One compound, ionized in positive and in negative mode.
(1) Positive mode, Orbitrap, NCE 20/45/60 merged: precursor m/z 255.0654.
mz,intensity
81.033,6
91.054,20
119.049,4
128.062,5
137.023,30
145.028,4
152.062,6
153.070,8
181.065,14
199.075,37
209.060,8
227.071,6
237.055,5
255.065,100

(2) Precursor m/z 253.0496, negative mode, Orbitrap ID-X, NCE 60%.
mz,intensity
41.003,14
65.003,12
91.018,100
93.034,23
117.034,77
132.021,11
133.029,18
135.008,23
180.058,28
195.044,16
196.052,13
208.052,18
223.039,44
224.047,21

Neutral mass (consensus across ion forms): 254.0581 from 255.0654 as [M+H]+, 254.0569 from 253.0496 as [M-H]-
Q: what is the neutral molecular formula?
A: C15H10O4
Q: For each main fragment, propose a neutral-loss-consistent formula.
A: from the [M-H]- precursor, 223.039 C14H7O3-, 180.058 C13H8O-, 135.008 C7H3O3-, 117.034 C8H5O-, 91.018 C6H3O-
Q: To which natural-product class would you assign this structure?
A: Shikimates and Phenylpropanoids; Flavonoids; Aurones
Q: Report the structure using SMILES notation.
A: c1cc(O)ccc1C=C1Oc2cc(O)ccc2C1=O
Q: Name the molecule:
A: Hispidol
Q: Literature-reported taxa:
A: Retama raetam, Glycine max
